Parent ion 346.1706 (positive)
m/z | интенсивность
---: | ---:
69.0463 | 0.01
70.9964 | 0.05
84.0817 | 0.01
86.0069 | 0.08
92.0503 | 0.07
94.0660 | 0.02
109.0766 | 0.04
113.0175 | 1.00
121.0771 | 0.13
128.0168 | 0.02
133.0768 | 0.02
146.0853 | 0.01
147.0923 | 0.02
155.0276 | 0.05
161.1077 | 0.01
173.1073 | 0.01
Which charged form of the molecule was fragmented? [M+H]+. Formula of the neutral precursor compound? C17H23N5OS. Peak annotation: 121.0771 C7H9N2+; 113.0175 C4H5N2S+; 86.0069 C3H4NS+. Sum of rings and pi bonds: 9. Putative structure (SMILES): CC(=O)Nc1nc(CN2CCC(CNc3cccc(C)n3)C2)cs1. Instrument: Bruker timsTOF Pro 2. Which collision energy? 60 eV. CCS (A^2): 177.5.
